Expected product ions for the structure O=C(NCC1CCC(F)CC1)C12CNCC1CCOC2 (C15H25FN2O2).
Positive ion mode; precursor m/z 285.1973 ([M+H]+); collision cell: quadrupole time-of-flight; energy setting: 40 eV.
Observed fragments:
82.066 32 C5H8N+
95.086 17 C7H11+
97.066 58 C6H9O+
125.061 31 C7H9O2+
126.092 100 C7H12NO+
153.103 14
154.087 42 C8H12NO2+
265.192 17 C15H25N2O2+
Collision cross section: 170.3
